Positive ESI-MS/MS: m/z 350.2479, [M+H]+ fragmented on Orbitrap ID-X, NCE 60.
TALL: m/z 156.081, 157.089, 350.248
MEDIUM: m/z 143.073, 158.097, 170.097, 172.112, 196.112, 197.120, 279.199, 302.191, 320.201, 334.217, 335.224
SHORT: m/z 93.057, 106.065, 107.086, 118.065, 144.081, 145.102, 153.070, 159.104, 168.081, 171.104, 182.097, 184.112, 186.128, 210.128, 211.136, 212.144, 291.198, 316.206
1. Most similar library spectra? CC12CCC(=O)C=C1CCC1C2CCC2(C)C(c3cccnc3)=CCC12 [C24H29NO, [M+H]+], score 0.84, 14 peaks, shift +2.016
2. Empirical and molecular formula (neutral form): C24H31NO
3. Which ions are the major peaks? 334.217 C23H28NO+; 320.201 C22H26NO+; 197.120 C14H15N+; 172.112 C12H14N+; 170.097 C12H12N+; 158.097 C11H12N+; 157.089 C11H11N+; 156.081 C11H10N+
4. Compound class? Lipids and lipid-like molecules > Steroids and steroid derivatives > Androstane steroids
5. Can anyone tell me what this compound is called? Abiraterone
6. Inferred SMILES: CC12CCC(O)CC1=CCC1C2CCC2(C)C(c3cccnc3)=CCC12
